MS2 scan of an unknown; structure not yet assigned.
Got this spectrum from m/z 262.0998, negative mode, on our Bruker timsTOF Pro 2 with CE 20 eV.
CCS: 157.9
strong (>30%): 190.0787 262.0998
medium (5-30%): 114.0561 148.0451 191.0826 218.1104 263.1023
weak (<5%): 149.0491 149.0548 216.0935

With [M-H]- as the ion type, we get M = 262.0998 + 1.0073 = 263.1071.
10 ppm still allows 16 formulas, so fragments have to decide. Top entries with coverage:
C13H14FN3O2 +0.3 ppm, 89%
C14H18NO2P -1.7 ppm, 82%
C8H17N5O3S +7.1 ppm, 83%
Taking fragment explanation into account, C13H14FN3O2 ranks highest (+0.3 ppm; RDBE 8).
With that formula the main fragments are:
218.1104 C12H13FN3-, loss of carbon dioxide (CO2)
190.0787 C10H9FN3-, loss of C3H4O2
148.0451 C8H5FN2-, loss of C5H8NO2
114.0561 C5H8NO2-, loss of C8H5FN2
Likely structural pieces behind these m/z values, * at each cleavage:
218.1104 *C1CCCN1Cc1nc2c(F)cccc2[nH]1
190.0787 *CCN(*)Cc1nc2c(F)cccc2[nH]1
148.0451 *Cc1nc2c(F)cccc2[nH]1
114.0561 *N1CCCC1C(=O)O
Thus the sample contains 1-[(4-fluoro-1H-1,3-benzodiazol-2-yl)methyl]pyrrolidine-2-carboxylic acid (C13H14FN3O2), drawn as O=C(O)C1CCCN1Cc1nc2c(F)cccc2[nH]1.
